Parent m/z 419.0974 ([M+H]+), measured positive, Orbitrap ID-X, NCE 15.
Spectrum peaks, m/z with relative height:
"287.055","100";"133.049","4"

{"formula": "C20H18O10", "neutral_losses": "C5H8O4 (an anhydropentose) to 287.055", "np_class": "Shikimates and Phenylpropanoids / Flavonoids / Flavonols", "groups": "phenol; alcohol; benzene ring", "name": "Juglanin", "smiles": "O=c1c(OC2OC(CO)C(O)C2O)c(-c2ccc(O)cc2)oc2cc(O)cc(O)c12", "reported_from": "Rosa gallica, Polygonum aviculare, Phlebodium decumanum, Rosa rugosa, among others"}
